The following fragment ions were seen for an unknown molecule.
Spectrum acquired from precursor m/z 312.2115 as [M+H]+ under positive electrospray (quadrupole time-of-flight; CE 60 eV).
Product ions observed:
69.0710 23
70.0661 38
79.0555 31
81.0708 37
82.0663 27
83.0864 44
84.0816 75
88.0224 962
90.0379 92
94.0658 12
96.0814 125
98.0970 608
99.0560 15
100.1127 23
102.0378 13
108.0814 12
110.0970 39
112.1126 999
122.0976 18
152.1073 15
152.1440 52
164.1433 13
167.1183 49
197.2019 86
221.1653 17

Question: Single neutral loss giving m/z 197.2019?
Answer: C4H5NOS
Question: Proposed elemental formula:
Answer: C16H29N3OS
Question: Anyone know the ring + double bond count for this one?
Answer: 4
Question: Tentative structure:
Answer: CC1CCCCN1CC1CCCN(C(=O)C2CSCN2)C1
